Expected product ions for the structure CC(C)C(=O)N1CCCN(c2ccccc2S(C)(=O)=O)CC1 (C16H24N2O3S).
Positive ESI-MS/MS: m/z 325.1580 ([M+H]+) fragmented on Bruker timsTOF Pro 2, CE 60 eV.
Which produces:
LARGE (30-100%): 92.050 [C6H6N+],104.050 [C7H6N+],106.066 [C7H8N+],118.066 [C8H8N+],130.066 [C9H8N+],184.043 [C8H10NO2S+],198.059 [C9H12NO2S+]
MEDIUM (5-30%): 105.057 [C7H7N+]
Ion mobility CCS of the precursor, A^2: 168.6
